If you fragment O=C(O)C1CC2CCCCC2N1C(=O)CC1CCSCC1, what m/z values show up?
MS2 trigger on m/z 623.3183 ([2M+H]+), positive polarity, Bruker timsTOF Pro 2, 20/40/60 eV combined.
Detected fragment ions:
strong (>30%): 312.1638 [C16H26NO3S+] 143.0534 [C7H11OS+]
medium (5-30%): 170.1183 [C9H16NO2+] 99.0271 [C5H7S+]
weak (<5%): 115.0585 [C6H11S+]
